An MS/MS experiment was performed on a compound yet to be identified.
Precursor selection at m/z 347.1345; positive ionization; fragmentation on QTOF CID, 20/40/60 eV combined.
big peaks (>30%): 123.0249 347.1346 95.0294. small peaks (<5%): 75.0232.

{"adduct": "[M+H]+", "neutral_mass": "346.1264", "precursor_ion": "C17H20FN4OS+", "fragments": "123.0249 C7H4FO+; 95.0294 C6H4F+; 75.0232 C6H3+", "formula": "C17H19FN4OS", "rdbe": "10", "groups": "amide, thioether, benzene ring, aryl fluoride", "smiles": "CSc1cncc(N2CCCN(C(=O)c3ccc(F)cc3)CC2)n1"}
